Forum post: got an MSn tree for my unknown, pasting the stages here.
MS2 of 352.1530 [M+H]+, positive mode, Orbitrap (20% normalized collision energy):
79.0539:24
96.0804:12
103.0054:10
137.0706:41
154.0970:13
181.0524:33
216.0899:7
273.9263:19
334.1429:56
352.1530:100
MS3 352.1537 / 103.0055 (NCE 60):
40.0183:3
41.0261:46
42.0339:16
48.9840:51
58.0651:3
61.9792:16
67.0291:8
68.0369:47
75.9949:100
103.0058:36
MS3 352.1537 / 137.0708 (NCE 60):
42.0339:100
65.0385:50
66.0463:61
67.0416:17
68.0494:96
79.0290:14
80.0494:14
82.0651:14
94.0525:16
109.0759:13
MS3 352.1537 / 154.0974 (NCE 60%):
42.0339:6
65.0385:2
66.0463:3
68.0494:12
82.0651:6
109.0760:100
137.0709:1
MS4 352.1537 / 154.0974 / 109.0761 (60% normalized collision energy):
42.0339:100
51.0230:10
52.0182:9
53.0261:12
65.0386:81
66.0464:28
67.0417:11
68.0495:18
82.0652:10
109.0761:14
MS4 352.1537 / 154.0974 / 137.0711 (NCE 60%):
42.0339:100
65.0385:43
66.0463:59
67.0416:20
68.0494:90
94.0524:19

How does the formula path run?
C16H23ClN5O2+, minus C13H19N3O2 gives C3H4ClN2+
C16H23ClN5O2+, minus C9H14ClN3O gives C7H9N2O+
C16H23ClN5O2+, minus C9H11ClN2O gives C7H12N3O+, minus CH3NO gives C6H9N2+
C16H23ClN5O2+, minus C9H11ClN2O gives C7H12N3O+, minus H3N gives C7H9N2O+
Anyone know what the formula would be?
C16H22ClN5O2
Translate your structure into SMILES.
Cc1cc(CC(=O)NC2CC(Cn3cc(Cl)cn3)CC2O)n(C)n1
